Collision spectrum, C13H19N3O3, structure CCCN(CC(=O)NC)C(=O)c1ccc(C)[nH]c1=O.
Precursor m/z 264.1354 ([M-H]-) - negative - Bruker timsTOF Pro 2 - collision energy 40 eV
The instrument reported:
Intense [over 30%]	108.0454 [C6H6NO-]	116.0717	165.0668 [C8H9N2O2-]
Moderate [5 to 30%]	107.0377 [C6H5NO-]	129.1034 [C6H13N2O-]	135.0328 [C7H5NO2-]	146.0492 [C8H6N2O-]	164.0585 [C8H8N2O2-]	207.1148 [C11H15N2O2-]
Faint [up to 5%]	66.0351 [C4H4N-]	133.0408 [C7H5N2O-]	136.0403 [C7H6NO2-]
